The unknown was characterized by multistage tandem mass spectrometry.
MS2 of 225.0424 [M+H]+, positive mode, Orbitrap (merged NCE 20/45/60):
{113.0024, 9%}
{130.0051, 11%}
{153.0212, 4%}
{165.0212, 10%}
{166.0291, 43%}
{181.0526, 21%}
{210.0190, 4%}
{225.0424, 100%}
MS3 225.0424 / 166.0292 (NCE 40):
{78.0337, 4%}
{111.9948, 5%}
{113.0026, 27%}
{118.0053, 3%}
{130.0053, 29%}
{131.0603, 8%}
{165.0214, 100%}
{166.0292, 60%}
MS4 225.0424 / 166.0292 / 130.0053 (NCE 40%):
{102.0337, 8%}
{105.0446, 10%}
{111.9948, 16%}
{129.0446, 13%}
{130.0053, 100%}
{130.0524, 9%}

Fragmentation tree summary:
C10H10ClN2O2+, minus C2H3O2 gives C8H7ClN2+
What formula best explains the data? C10H9ClN2O2
Which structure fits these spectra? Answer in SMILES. c1cc2nc(CC)c(C(=O)O)n2cc1Cl
